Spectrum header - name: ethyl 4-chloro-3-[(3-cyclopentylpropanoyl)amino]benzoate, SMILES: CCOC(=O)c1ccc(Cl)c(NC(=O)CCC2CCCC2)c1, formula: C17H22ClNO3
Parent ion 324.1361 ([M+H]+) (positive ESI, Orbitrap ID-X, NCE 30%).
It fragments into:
**INTENSE, >30%** 242.1177	278.0947
**MODERATE, 5-30%** 172.0158	296.1050
**FAINT, <5%** 79.0540	107.0855	128.0262
